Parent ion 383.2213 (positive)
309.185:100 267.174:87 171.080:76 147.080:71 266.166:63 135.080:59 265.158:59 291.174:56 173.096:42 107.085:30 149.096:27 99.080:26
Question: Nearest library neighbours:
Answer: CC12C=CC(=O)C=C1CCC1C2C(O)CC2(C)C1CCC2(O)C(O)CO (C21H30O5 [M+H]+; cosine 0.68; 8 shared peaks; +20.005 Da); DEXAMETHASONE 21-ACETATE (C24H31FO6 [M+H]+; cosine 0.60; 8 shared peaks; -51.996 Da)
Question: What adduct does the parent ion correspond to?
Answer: [M+H-H2O]+
Question: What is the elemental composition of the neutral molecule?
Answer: C24H32O5
Question: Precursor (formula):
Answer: C24H31O4+
Question: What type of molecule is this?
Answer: Steroids and steroid derivatives / Pregnane steroids
Question: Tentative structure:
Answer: C12CCC3=CC(=O)C=CC3(C)C1C(O)CC1(C)C2CCC1(OC(=O)CC)C(C)=O
Question: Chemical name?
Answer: deprodone propionate
Question: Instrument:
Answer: Orbitrap ID-X
Question: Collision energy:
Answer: NCE 20
